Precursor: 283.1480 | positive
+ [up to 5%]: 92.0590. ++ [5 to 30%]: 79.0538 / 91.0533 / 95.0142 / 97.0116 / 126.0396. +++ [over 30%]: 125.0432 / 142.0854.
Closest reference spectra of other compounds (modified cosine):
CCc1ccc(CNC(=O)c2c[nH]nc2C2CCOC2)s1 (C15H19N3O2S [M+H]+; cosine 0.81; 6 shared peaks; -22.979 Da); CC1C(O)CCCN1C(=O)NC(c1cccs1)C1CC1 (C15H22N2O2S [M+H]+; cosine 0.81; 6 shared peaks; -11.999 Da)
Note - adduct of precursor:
[M+H]+
Neutral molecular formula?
C14H22N2O2S
Which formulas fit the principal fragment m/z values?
142.0854 C7H12NO2+, 125.0432 C7H9S+, 97.0116 C5H5S+
Translate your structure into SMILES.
CCc1ccsc1CNC(=O)CNC(=O)C(C)(C)C
Instrument:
Bruker timsTOF Pro 2
Collision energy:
stepped 20/40/60 eV
Collision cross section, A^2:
238.6
